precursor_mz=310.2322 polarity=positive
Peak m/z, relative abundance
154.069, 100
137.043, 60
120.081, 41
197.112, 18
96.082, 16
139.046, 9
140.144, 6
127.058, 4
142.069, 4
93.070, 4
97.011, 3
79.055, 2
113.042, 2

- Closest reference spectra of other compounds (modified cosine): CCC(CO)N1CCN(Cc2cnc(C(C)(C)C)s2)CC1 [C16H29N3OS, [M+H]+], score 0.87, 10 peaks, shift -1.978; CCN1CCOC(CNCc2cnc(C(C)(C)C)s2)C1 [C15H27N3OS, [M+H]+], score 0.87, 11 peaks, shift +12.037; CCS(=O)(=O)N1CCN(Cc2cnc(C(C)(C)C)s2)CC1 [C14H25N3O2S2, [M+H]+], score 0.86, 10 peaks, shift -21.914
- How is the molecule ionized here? [M+H]+
- what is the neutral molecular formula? C17H31N3S
- The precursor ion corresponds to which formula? C17H32N3S+
- Peak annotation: 197.112 C10H17N2S+, 154.069 C8H12NS+, 137.043 C8H9S+, 120.081 C8H10N+, 96.082 C6H10N+
- Functional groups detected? secondary amine; piperidine; thiazole
- Can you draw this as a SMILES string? CC1(C)CC(NCc2cnc(C(C)(C)C)s2)CC(C)(C)N1
- Instrument: Bruker timsTOF Pro 2
- CE: 40 eV
- CCS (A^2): 182.6
